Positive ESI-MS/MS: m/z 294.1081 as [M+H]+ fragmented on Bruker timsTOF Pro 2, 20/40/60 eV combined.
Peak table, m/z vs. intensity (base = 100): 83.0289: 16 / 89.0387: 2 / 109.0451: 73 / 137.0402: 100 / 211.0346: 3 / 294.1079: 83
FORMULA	C14H16FN3OS
SMILES	Cc1cc(C(=O)Nc2nc(C(C)(C)C)ns2)ccc1F
NAME	N-(3-tert-butyl-1,2,4-thiadiazol-5-yl)-4-fluoro-3-methylbenzamide
